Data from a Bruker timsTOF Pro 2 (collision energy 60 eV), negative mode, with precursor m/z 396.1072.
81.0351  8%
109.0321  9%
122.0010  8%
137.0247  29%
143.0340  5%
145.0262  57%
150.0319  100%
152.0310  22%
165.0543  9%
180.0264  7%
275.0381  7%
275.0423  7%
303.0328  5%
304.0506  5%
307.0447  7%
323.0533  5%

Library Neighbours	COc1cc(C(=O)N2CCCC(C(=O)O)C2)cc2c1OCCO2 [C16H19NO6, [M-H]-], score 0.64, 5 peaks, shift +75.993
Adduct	[M-H]-
Formula	C19H18F3NO5
Name	N-{2-hydroxy-1-[4-(trifluoromethyl)phenyl]ethyl}-8-methoxy-2,3-dihydro-1,4-benzodioxine-6-carboxamide
Smiles	COc1cc(C(=O)NC(CO)c2ccc(C(F)(F)F)cc2)cc2c1OCCO2
